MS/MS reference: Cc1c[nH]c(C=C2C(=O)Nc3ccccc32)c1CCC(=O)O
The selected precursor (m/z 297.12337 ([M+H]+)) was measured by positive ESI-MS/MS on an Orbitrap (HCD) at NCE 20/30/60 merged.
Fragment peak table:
(165.06987,4)
(192.08066,5)
(196.07563,7)
(209.10746,5)
(210.09134,3)
(219.09183,7)
(220.07570,17)
(222.07882,11)
(225.10242,3)
(237.10250,100)
(279.11338,3)
(297.12392,13)
